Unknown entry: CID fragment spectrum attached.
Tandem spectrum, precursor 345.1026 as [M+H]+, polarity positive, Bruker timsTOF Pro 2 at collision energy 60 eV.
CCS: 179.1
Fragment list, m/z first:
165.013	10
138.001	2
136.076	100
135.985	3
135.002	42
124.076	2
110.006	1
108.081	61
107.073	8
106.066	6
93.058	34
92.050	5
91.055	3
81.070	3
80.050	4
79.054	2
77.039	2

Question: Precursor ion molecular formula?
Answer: C16H17N4O3S+
Question: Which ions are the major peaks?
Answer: 136.076 C8H10NO+, 135.002 C6H3N2S+, 108.081 C7H10N+
Question: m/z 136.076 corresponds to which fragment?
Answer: C8H10NO+
Question: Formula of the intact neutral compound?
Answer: C16H16N4O3S
Question: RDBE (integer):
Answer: 11
Question: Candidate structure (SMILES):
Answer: Cc1cc(C)c(CNC(=O)Cn2cnc3sccc3c2=O)c(=O)[nH]1
